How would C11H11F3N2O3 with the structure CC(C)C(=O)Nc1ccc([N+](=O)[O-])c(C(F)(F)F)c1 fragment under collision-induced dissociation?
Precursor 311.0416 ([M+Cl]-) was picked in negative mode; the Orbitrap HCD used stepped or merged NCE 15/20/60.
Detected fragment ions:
strong (>30%): 275.064
medium (5-30%): 202.011 45.993 205.022 160.037 182.005
weak (<5%): 186.017
